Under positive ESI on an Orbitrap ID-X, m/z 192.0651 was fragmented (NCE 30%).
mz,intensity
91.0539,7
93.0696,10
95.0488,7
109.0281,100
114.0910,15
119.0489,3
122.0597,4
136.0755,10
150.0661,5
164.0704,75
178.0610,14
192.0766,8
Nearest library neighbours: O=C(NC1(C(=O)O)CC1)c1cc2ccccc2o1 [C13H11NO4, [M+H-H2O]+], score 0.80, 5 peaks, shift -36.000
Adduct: [M+H-H2O]+
Anyone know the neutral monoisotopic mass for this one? 209.0688
Formula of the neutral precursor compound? C10H11NO4
Give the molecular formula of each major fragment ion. 164.0704 C9H10NO2+; 136.0755 C8H10NO+; 122.0597 C7H8NO+; 109.0281 C6H5O2+
